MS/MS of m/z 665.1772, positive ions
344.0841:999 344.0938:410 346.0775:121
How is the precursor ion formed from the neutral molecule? [2M+Na]+
Determine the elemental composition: C15H16FN3O2S
Instrument: Bruker timsTOF Pro 2
CE: 20 eV
Collision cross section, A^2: 243.8
